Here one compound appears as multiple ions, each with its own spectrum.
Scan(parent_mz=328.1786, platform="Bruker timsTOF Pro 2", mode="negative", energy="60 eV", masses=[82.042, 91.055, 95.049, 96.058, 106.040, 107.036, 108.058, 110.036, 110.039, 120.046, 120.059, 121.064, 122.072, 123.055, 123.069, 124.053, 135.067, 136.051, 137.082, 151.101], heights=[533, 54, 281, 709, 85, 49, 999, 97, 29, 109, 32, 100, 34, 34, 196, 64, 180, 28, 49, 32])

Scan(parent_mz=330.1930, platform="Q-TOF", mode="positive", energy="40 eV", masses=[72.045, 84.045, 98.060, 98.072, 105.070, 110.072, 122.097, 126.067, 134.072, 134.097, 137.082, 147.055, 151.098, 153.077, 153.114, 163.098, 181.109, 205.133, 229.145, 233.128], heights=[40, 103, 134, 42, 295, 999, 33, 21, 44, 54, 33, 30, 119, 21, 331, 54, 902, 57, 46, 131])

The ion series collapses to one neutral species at 329.1859 from 328.1786 as [M-H]-; 329.1857 from 330.1930 as [M+H]+.
{"formula": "C17H23N5O2", "fragments": "from the [M+H]+ precursor, 181.109 C8H13N4O+, 153.114 C7H13N4+, 110.072 C5H8N3+, 105.070 C8H9+, 98.060 C5H8NO+", "smiles": "Cc1n[nH]c(C2CN(CC(=O)NCCc3ccccc3)CCO2)n1"}
